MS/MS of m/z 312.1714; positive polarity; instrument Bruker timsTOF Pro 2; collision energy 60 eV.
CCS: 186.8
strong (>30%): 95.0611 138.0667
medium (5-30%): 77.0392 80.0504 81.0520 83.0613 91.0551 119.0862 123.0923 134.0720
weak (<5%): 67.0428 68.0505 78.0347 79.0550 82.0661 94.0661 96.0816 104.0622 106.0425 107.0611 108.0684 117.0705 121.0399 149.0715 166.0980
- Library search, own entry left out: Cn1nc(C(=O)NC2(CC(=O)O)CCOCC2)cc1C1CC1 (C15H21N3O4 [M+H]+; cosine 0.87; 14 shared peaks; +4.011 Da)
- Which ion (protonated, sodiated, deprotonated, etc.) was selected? [M+H]+
- Calculate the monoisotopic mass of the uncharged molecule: 311.1634
- Possible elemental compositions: C12H27Cl2N5 (-0.7 ppm), C18H21N3O2 (+2.4 ppm), C10H26ClN7S (-5.7 ppm), C13H21F4N3O (+6.6 ppm), C13H27FNO4P (-6.6 ppm); 24 CHNOPSFCl formulas within 10 ppm
- Formula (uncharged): C18H21N3O2
- Fragment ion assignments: 138.0667 C6H8N3O+; 123.0923 C7H11N2+; 95.0611 C5H7N2+
- Any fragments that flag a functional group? 91.0551 = benzyl/tropylium, 77.0392 = phenyl
- 2D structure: Cc1ccc2c(c1C)OCC2NC(=O)c1cc(C2CC2)nn1C
